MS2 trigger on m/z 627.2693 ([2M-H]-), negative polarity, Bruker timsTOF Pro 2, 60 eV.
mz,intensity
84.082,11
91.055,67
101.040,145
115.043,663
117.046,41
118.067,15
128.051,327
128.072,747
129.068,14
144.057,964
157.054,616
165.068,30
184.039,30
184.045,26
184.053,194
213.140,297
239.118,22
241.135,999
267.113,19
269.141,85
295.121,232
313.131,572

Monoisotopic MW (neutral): 314.1379. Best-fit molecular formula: C16H18N4O3. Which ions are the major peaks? 313.131 C16H17N4O3-; 144.057 C8H6N3-; 128.072 C6H10NO2-. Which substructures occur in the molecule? carboxylic acid, amide, benzene ring, piperidine. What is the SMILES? O=C(O)C1CCCCN1C(=O)Cn1cc(-c2ccccc2)nn1.
